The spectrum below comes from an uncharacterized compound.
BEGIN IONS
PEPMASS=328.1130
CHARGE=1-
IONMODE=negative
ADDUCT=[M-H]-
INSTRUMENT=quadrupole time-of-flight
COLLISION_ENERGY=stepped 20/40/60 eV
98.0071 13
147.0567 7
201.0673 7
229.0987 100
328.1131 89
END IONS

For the [M-H]- case the neutral comes to 328.1130 + 1.0073 = 329.1203 Da.
Elemental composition C17H19N3O2S (+1.5 ppm, RDBE 10), picked from 52 formulas within 10 ppm.
Assign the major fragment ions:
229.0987 C13H13N2O2-, loss of C4H5NS
201.0673 C11H9N2O2-, loss of C6H9NS
147.0567 C8H7N2O-, loss of C9H11NOS
98.0071 C4H4NS-, loss of C13H14N2O2
Fragment-to-structure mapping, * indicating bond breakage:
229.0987 *C(=O)NCc1cccc(NC(=O)C2CCC2)c1
98.0071 *c1cnc(C)s1
Confirmed: Cc1ncc(C(=O)NCc2cccc(NC(=O)C3CCC3)c2)s1 (C17H19N3O2S).
